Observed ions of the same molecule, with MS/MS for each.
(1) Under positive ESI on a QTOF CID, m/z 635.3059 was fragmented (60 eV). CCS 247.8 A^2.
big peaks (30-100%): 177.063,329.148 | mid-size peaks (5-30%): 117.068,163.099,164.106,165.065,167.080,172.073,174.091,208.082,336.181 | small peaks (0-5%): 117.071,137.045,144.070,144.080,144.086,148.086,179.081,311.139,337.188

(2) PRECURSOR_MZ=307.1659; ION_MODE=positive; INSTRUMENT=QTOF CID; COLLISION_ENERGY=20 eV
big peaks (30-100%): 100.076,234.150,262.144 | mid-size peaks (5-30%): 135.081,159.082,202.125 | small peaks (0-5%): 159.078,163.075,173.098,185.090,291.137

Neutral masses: 306.1583 from 635.3059 as [2M+Na]+; 306.1586 from 307.1659 as [M+H]+.
1. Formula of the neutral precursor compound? C16H22N2O4
2. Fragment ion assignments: from the [2M+Na]+ precursor, 329.148 C16H22N2NaO4+, 177.063 C7H10N2NaO2+, 172.073 C9H11NNaO+, 167.080 C6H12N2NaO2+, 164.106 C10H14NO+
3. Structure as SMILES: COC1CC(C(N)=O)N(C(=O)COc2cc(C)ccc2C)C1
